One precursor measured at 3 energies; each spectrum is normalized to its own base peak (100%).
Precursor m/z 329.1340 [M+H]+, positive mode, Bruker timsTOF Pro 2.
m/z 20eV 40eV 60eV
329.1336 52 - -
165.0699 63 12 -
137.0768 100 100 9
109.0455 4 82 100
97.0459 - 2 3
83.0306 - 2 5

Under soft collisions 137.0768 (C9H10F+) leads; under hard collisions 109.0455 (C7H6F+) leads.
fragments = 137.0768 C9H10F+, 109.0455 C7H6F+
formula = C15H21FN2O3S
smiles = CC(C)(C(=O)N1CCC(NS(C)(=O)=O)C1)c1cccc(F)c1
name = N-{1-[2-(3-fluorophenyl)-2-methylpropanoyl]pyrrolidin-3-yl}methanesulfonamide
